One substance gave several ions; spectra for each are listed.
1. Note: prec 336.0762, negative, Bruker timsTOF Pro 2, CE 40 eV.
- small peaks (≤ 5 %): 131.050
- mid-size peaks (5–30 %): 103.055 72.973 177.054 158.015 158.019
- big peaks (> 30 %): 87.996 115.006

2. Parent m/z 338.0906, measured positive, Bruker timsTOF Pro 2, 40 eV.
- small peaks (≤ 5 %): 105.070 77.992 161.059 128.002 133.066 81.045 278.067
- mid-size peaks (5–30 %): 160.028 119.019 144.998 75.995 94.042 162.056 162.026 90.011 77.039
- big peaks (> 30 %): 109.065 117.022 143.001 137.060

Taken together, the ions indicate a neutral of 337.0835 from 336.0762 as [M-H]-; 337.0833 from 338.0906 as [M+H]+.
{"formula": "C15H16ClN3O4", "fragments": "from the [M-H]- precursor, 177.054 C10H9O3-; 131.050 C9H7O-; 115.006 C4H4ClN2-; 103.055 C8H7-", "smiles": "COc1cccc(C(CC(=O)O)NC(=O)c2c(Cl)cnn2C)c1"}
